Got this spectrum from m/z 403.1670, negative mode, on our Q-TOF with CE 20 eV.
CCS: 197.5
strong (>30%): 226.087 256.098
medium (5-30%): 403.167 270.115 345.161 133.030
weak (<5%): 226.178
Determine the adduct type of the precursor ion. [M-H]-. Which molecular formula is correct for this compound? C24H24N2O4. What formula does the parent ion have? C24H23N2O4-. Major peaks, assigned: 345.161 C22H21N2O2-; 270.115 C16H16NO3-; 256.098 C15H14NO3-; 226.087 C14H12NO2-; 133.030 C8H5O2-. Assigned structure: COc1ccc(C)cc1NC(=O)COc1ccccc1C(=O)NCc1ccccc1. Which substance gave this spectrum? N-benzyl-2-{[(2-methoxy-5-methylphenyl)carbamoyl]methoxy}benzamide.
